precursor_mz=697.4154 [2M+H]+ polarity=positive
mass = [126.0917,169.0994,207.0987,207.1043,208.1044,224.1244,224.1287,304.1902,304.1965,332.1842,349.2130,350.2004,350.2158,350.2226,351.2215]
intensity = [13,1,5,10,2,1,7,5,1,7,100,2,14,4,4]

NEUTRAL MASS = 348.2049
FORMULA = C19H28N2O4
SMILES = CCCOc1ccc(C(=O)NC2CCC(C(N)=O)CC2)cc1OCC
NAME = N-(4-carbamoylcyclohexyl)-3-ethoxy-4-propoxybenzamide
INSTRUMENT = Bruker timsTOF Pro 2
COLLISION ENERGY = 40 eV
CCS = 282.8
